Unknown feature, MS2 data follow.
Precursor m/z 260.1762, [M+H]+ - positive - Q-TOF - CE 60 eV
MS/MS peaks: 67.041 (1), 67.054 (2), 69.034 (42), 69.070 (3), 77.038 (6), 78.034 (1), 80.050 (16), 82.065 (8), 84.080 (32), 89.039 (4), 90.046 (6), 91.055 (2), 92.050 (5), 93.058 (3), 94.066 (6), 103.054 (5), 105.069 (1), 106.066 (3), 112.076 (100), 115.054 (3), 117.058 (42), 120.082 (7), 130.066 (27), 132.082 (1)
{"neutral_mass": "259.1685", "precursor_ion": "C15H22N3O+", "fragments": "130.066 C9H8N+, 117.058 C8H7N+, 112.076 C6H10NO+, 84.080 C5H10N+, 69.034 C4H5O+", "formula": "C15H21N3O", "rdbe": "7", "groups": "lactam, tertiary amine, pyridine, pyrrolidine", "smiles": "O=C1CCCN1CCN1CCCC1c1cccnc1"}
